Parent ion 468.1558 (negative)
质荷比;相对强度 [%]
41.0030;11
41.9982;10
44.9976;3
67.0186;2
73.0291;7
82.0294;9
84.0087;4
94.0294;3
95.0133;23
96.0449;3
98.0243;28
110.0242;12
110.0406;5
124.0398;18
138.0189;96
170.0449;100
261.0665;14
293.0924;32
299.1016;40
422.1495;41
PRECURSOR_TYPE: [M+HCOO]-. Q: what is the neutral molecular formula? C23H22FN3O4. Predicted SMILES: COC(=O)C(Cc1c[nH]c2ccccc12)NC(=O)C1CC(=O)N(c2ccccc2F)C1. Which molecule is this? EiM08-09419. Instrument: Orbitrap ID-X, MSn scans merged into one pseudo-MS2. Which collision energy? stepped or merged NCE 15/20/40/60.
